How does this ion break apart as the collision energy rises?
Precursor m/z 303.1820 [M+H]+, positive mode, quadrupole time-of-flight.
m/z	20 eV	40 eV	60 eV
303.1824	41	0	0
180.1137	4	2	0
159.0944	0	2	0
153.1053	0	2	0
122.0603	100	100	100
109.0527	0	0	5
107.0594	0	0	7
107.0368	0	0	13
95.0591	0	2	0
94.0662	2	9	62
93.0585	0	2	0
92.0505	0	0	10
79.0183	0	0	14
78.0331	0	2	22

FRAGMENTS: 122.0603 C7H8NO+, 94.0662 C6H8N+, 92.0505 C6H6N+, 79.0183 C5H3O+, 78.0331 C5H4N+
FORMULA: C16H22N4O2
SMILES: COc1ccc(CN2CC(CO)C(c3cnn(C)c3)C2)cn1
NAME: [(3S,4R)-1-[(6-methoxypyridin-3-yl)methyl]-4-(1-methyl-1H-pyrazol-4-yl)pyrrolidin-3-yl]methanol
